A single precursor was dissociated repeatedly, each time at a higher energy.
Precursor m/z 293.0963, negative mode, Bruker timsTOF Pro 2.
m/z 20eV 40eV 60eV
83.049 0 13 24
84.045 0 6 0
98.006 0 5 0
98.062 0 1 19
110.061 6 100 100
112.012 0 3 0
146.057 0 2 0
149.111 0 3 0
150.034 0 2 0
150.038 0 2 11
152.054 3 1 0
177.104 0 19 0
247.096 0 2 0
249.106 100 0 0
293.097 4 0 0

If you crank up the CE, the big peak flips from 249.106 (C13H17N2OS-) to 110.061 (C6H8NO-).
Which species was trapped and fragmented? [M-H]-. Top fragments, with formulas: 249.106 C13H17N2OS-, 150.038 C8H8NS-, 110.061 C6H8NO-, 98.062 C5H8NO-, 83.049 C5H7O-. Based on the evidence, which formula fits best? C14H18N2O3S. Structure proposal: Cc1csc(C2CCN(C(=O)C3(C(=O)O)CC3)CC2)n1.
